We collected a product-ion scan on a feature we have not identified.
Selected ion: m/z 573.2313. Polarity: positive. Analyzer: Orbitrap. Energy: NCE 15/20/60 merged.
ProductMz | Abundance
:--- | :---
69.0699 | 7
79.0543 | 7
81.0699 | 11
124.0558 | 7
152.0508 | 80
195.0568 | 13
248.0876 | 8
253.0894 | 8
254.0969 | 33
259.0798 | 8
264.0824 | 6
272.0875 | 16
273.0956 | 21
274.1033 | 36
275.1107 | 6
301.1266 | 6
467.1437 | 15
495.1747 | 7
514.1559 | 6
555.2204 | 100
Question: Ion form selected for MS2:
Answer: [M+H]+
Question: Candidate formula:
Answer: C32H30F2N4O4
Question: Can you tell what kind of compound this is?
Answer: Organoheterocyclic compounds > Indoles and derivatives > Carbazoles
Question: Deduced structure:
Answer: Cc1c(-c2c(F)cc(C(N)=O)c3[nH]c4c(c23)CCC(C(C)(C)O)C4)cccc1-n1c(=O)c2cccc(F)c2n(C)c1=O
